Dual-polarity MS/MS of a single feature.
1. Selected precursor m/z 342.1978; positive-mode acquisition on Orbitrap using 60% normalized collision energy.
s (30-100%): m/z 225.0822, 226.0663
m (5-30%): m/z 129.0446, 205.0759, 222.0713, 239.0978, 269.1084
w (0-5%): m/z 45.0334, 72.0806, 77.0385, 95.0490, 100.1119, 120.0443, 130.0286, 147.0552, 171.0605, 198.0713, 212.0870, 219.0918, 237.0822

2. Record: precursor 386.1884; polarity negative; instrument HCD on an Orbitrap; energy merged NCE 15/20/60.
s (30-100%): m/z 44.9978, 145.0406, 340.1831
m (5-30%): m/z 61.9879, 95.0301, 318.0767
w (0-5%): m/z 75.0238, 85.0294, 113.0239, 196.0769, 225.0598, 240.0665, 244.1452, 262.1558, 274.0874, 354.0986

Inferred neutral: 341.1905 from 342.1978 as [M+H]+; 341.1902 from 386.1884 as [M+HCOO]-
formula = C20H24FN3O
fragments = from the [M+HCOO]- precursor, 340.1831 C20H23FN3O-, 145.0406 C8H5N2O-, 95.0301 C6H4F-
smiles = C(C)N(CC)CCN1C(=O)c2ccccc2NC1c1cccc(F)c1
